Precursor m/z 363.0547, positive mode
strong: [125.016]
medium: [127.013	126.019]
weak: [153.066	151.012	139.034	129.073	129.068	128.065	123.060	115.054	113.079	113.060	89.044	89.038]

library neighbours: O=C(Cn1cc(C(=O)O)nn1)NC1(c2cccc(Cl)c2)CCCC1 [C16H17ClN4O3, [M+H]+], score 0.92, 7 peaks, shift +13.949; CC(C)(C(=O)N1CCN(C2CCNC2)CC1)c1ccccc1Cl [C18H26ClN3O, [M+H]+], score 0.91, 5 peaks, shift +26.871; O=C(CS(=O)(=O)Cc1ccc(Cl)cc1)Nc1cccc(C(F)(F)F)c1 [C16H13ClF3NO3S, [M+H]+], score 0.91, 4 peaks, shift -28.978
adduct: [M+Na]+
formula: C15H17ClN2O3S
precursor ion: C15H17ClN2NaO3S+
fragments: 125.016 C7H6Cl+; 89.038 C7H5+
smiles: O=S(=O)(Cc1ccon1)NC(c1ccc(Cl)cc1)C1CCC1
instrument: Bruker timsTOF Pro 2
collision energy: 60 eV
ccs: 182.6
